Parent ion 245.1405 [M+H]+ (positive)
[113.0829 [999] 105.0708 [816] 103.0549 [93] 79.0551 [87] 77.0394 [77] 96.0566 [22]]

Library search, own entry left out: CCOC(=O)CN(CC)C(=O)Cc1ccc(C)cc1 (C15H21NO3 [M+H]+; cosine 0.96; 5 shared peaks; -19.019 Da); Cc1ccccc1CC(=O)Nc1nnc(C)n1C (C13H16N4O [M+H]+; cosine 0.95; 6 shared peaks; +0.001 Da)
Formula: C13H16N4O
Give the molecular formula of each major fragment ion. 113.0829 C4H9N4+; 105.0708 C8H9+; 103.0549 C8H7+
Which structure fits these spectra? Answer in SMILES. c1(C)nnc(NC(=O)C(C)c2ccccc2)n1C
Instrument: Bruker timsTOF Pro 2
Energy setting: 40 eV
CCS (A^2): 154.6
